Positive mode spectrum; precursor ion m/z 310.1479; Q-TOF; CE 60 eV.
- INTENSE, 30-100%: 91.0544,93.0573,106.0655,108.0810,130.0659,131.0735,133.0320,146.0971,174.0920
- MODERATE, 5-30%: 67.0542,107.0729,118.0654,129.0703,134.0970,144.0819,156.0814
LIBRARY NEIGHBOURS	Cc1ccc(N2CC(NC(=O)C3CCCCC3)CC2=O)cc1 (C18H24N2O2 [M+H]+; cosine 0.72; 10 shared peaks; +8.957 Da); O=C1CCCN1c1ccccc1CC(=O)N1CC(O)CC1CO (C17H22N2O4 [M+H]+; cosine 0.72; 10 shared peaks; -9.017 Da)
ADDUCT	[M+H]+
CANDIDATE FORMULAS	C16H21ClFN3 (-0.6 ppm), C16H23NO3S (+2.5 ppm), C13H19N5O4 (-10.0 ppm); 25 CHNOPSFCl formulas within 10 ppm
FORMULA	C16H23NO3S
FRAGMENTS	174.0920 C11H12NO+; 146.0971 C10H12N+; 131.0735 C9H9N+; 130.0659 C9H8N+; 108.0810 C7H10N+; 106.0655 C7H8N+; 93.0573 C6H7N+; 91.0544 C7H7+
GROUPS	amide; sulfone; benzene ring
SMILES	Cc1ccc(N(C(=O)CC2CCS(=O)(=O)C2)C(C)C)cc1
